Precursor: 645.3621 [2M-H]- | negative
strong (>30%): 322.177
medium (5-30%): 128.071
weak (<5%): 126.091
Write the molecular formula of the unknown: C16H25N3O4
Functional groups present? carboxylic acid, amide, pyrrolidine
Annotated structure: CC1(C(=O)O)CCN(C(=O)CCCc2nc(C(C)(C)C)no2)C1
Which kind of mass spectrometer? Bruker timsTOF Pro 2
Which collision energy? stepped 20/40/60 eV
CCS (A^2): 260.9
